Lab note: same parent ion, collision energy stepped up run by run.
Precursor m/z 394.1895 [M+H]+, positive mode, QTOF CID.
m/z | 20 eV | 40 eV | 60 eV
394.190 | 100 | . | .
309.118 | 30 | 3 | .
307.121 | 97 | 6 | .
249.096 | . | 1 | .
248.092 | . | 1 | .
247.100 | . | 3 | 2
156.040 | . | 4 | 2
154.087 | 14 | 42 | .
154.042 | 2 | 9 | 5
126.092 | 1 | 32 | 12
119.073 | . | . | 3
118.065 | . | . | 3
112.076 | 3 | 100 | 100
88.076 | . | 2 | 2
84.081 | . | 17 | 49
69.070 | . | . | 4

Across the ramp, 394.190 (C20H29ClN3O3+) is the base peak at the low end and 112.076 (C6H10NO+) at the high end.
FRAGMENTS	307.121 C16H20ClN2O2+, 154.087 C8H12NO2+, 126.092 C7H12NO+, 112.076 C6H10NO+, 84.081 C5H10N+
FORMULA	C20H28ClN3O3
SMILES	CC(=O)N1CCCC(C(=O)NCC(c2ccccc2Cl)N2CCOCC2)C1
